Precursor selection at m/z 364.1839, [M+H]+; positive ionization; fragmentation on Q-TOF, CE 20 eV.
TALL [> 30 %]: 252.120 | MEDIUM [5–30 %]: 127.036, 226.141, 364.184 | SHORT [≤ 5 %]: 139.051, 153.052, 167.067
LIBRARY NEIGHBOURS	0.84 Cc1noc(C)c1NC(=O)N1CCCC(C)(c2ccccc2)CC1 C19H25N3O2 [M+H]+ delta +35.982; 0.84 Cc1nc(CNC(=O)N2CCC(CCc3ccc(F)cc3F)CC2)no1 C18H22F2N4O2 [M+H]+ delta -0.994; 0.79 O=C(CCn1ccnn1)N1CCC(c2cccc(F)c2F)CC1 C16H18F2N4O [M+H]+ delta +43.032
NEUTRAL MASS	363.1758
FORMULA	C19H23F2N3O2
FRAGMENTS	252.120 C14H16F2NO+, 226.141 C13H18F2N+, 139.051 C6H7N2O2+, 127.036 C7H5F2+
SMILES	Cc1cc(CNC(=O)N2CCC(CCc3ccc(F)cc3F)CC2)no1
NAME	4-[2-(2,4-difluorophenyl)ethyl]-N-[(5-methyl-1,2-oxazol-3-yl)methyl]piperidine-1-carboxamide
